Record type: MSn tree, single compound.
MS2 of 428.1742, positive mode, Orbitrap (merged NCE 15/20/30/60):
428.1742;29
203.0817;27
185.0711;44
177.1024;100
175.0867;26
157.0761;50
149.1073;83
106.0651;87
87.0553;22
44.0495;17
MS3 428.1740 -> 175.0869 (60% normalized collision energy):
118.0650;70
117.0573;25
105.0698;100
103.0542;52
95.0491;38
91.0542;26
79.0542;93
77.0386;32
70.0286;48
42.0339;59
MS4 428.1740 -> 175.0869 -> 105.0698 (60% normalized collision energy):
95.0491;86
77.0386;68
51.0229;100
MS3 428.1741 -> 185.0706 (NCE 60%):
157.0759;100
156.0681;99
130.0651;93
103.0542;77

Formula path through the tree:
C23H27ClN3O3+ -(C13H16ClNO2)-> C10H11N2O+
C23H27ClN3O3+ -(C12H18ClNO2)-> C11H9N2O+
Adduct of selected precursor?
[M+H]+
Top-ranked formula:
C23H26ClN3O3
Q: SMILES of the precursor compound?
O=C1NCCN(C(=O)NCC2(c3cccc(Cl)c3)CCOCC2)C1c1ccccc1
